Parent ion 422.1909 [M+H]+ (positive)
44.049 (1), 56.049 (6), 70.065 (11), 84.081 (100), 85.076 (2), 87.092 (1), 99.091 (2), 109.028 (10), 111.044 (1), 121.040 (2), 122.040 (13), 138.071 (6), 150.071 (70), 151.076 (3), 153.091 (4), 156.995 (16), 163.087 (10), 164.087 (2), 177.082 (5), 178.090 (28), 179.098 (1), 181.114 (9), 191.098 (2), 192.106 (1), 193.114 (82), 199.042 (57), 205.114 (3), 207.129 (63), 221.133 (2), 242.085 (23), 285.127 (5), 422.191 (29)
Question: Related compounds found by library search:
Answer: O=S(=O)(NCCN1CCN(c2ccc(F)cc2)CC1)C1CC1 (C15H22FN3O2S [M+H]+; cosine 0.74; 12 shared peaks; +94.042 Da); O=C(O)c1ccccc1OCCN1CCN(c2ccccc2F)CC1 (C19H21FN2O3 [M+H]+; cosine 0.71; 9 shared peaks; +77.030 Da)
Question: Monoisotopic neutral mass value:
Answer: 421.1835
Question: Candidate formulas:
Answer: C21H28FN3O3S (+0.2 ppm), C14H28FN9OS2 (-1.4 ppm), C19H30F2NO5P (+1.6 ppm), C18H26F3N3O5 (+2.8 ppm), C13H27ClF3N7O3 (+4.8 ppm); 66 CHNOPSFCl formulas within 5 ppm
Question: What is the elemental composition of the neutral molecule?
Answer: C21H28FN3O3S
Question: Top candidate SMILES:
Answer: CCCOc1ccc(S(=O)(=O)NCCN2CCN(c3ccc(F)cc3)CC2)cc1
Question: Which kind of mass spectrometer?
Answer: Orbitrap ID-X
Question: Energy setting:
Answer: NCE 45%
